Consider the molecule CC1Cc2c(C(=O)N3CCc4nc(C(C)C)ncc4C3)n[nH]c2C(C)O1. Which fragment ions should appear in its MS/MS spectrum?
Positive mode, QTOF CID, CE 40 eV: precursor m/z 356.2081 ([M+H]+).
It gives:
Peak m/z,Relative intensity %
179.082,100
161.108,48
178.134,47
135.056,43
270.125,40
149.108,27
134.097,19
146.085,16
94.066,15
109.077,11
120.082,11
226.098,10
356.209,9
144.082,9
338.198,7
294.172,6
